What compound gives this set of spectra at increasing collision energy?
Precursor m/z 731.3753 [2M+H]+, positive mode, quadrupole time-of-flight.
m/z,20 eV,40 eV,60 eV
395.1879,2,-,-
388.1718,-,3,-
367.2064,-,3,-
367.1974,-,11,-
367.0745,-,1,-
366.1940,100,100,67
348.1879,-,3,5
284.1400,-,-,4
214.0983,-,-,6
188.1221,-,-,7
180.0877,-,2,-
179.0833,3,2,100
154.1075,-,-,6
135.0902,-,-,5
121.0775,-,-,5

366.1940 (C20H24N5O2+) is most intense at low collision energy but is overtaken by 179.0833 (C9H11N2O2+) at high collision energy.
Q: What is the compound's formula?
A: C20H23N5O2
Q: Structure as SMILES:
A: Cc1cc(C)cc(-c2cc(NC(=O)C3CCOC3c3nccn3C)[nH]n2)c1
Q: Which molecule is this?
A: (2R,3R)-N-[3-(3,5-dimethylphenyl)-1H-pyrazol-5-yl]-2-(1-methyl-1H-imidazol-2-yl)oxolane-3-carboxamide
